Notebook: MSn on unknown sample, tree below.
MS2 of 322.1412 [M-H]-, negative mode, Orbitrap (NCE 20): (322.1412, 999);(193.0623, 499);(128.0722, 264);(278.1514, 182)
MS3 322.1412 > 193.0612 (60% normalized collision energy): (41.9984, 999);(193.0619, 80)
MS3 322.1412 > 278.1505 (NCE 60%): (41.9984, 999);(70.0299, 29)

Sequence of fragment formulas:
C15H20N3O5- -(C6H11NO2)-> C9H9N2O3-
C15H20N3O5- -(CO2)-> C14H20N3O3-
{"formula": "C15H21N3O5", "smiles": "CC1(C(=O)O)CCN(C(=O)C2CCC3(CC2)NC(=O)NC3=O)C1"}
